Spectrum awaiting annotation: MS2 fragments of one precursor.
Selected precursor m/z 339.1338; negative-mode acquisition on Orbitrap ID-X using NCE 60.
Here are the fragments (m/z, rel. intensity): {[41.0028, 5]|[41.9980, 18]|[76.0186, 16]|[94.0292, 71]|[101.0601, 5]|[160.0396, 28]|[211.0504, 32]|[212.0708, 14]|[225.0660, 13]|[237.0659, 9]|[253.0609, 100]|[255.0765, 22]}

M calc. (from [M-H]-): 339.1338 + 1.0073 = 340.1411 Da
My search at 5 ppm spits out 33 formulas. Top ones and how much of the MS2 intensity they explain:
C12H17FN8O3 +0.9 ppm, 90%
C9H18F2N8O4 -2.4 ppm, 92%
C19H20N2O4 -3.6 ppm, 100%
C10H22FN6O4P -3.9 ppm, 92%
C11H22ClFN6O3 -4.5 ppm, 87%
Taking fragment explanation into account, C19H20N2O4 ranks highest (-3.6 ppm; RDBE 11).
Consistent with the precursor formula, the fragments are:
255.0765 C14H11N2O3-, loss of C5H8O
253.0609 C14H9N2O3-, loss of C5H10O
211.0504 C12H7N2O2-, loss of C7H12O2
160.0396 C9H6NO2-, loss of C10H13NO2
94.0292 C5H4NO-, loss of C14H15NO3
Substructures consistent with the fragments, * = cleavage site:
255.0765 *Oc1ccc(C(=O)Nc2cccc(C(C)=O)c2)cn1
253.0609 *Oc1ccc(C(=O)Nc2cccc(C(C)=O)c2)cn1
211.0504 *Oc1ccc(C(=O)Nc2cccc(*)c2)cn1
160.0396 *C(=O)Nc1cccc(C(C)=O)c1
Confirmed: O=C(C)c1cccc(NC(=O)c2ccc(OC3CCOCC3)nc2)c1 (C19H20N2O4).
